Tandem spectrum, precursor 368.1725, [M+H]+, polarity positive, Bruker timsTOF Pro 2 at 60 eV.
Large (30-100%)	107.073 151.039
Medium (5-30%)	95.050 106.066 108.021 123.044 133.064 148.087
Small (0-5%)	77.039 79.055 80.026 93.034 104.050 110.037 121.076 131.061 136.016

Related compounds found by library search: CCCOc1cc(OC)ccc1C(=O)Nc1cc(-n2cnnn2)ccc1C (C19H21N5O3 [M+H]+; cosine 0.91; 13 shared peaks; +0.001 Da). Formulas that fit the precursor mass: C12H27ClN7O2P (0.0 ppm), C19H21N5O3 (+2.1 ppm), C17H26N3O4P (-2.4 ppm), C10H24F3N5O6 (-7.2 ppm); 56 CHNOPSFCl formulas within 10 ppm. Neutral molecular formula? C19H21N5O3. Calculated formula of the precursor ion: C19H22N5O3+. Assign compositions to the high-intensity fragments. 151.039 C8H7O3+, 107.073 C7H9N+, 95.050 C6H7O+. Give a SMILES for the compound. COc1ccc(C(=O)Nc2cc(-n3cnnn3)ccc2C)c(OC(C)C)c1. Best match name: 4-methoxy-N-[2-methyl-5-(1H-1,2,3,4-tetrazol-1-yl)phenyl]-2-(propan-2-yloxy)benzamide.
